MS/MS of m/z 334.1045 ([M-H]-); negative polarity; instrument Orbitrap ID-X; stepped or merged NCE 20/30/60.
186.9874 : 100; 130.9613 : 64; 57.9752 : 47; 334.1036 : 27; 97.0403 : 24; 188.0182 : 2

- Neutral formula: C16H21N3OS2
- Deduced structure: C(C)C(=O)Nc1nnc(SCc2ccc(C(C)(C)C)cc2)s1
